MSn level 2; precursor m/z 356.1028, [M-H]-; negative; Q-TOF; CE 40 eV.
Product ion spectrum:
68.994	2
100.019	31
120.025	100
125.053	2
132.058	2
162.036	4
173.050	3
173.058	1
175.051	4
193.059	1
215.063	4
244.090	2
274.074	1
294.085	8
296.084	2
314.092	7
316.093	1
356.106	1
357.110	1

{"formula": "C16H15F4N3O2", "name": "N-[1-acetyl-6-(trifluoromethyl)piperidin-3-yl]-3-cyano-4-fluorobenzamide", "smiles": "CC(=O)N1CC(NC(=O)c2ccc(F)c(C#N)c2)CCC1C(F)(F)F"}
